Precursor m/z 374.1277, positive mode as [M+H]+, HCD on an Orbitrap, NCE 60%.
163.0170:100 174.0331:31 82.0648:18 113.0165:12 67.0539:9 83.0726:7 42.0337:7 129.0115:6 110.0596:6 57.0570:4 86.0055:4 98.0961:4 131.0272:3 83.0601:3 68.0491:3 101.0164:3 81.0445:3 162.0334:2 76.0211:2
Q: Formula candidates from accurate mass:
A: C17H19N5O3S (-1.2 ppm), C18H12FN9 (+1.2 ppm), C12H19F4N5O2S (+2.3 ppm); 49 CHNOPSFCl formulas within 5 ppm
Q: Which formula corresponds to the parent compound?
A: C17H19N5O3S
Q: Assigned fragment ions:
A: 174.0331 C5H8N3O2S+; 83.0726 C5H9N+; 82.0648 C5H8N+; 67.0539 C5H7+; 42.0337 C2H4N+
Q: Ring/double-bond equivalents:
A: 11
Q: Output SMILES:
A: Cn1cnc(S(=O)(=O)N2CCC(C(=O)Nc3cccc(C#N)c3)CC2)c1
